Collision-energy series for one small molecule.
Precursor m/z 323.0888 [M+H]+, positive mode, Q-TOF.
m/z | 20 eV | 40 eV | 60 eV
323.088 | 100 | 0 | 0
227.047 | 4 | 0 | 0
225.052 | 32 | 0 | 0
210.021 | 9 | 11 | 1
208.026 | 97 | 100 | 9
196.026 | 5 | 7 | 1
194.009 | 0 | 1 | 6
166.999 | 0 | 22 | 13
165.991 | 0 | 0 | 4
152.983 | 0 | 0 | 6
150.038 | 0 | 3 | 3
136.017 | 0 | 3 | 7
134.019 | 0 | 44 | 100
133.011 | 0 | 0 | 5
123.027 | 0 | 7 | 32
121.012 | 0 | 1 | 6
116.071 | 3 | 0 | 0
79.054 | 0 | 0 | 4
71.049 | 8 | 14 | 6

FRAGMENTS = 225.052 C10H13N2S2+, 208.026 C10H10NS2+, 71.049 C4H7O+
FORMULA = C15H18N2O2S2
SMILES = Cc1nc(-c2ccc(CCNC(=O)C3CCCO3)s2)cs1
